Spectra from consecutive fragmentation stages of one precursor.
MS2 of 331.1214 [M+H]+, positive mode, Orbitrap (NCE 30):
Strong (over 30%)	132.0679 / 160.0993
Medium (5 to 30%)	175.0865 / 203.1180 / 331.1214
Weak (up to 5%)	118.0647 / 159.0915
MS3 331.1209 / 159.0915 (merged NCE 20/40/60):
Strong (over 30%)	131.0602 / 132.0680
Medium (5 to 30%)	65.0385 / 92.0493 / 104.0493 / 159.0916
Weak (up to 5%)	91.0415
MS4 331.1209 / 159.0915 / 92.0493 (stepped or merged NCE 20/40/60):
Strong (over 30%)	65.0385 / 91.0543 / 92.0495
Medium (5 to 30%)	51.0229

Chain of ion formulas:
C18H20ClN2O2+, minus C8H9ClO2 gives C10H11N2+
FORMULA: C18H19ClN2O2
SMILES: CCOCCn1c(COc2ccc(Cl)cc2)nc2ccccc21
